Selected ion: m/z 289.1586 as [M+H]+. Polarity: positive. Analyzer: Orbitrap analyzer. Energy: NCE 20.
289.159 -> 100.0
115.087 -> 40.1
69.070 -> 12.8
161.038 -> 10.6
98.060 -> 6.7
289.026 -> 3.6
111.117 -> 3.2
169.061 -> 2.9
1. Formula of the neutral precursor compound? C13H24N2O3S
2. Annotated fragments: 161.038 C5H9N2O2S+, 115.087 C5H11N2O+, 69.070 C5H9+
3. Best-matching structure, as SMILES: O=C1CC(CNS(=O)(=O)CCC2CCCCC2)CN1
